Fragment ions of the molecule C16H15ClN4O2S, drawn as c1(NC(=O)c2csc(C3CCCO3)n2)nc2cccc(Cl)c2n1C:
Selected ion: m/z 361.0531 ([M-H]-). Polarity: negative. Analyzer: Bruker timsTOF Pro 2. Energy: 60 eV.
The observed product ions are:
mz <- c(180.0333, 165.0092, 220.9928, 154.0332, 188.0143, 176.0024, 205.9713, 185.0186, 191.9967, 140.0255, 151.0056, 243.0057, 219.9859, 175.0070, 177.0221, 178.0173, 204.0338, 189.0105, 115.0299, 142.0402)
ab <- c(100, 93, 81, 68, 58, 33, 26, 19, 17, 13, 10, 10, 9, 9, 8, 7, 7, 6, 4, 4)
CCS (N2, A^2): 180.7
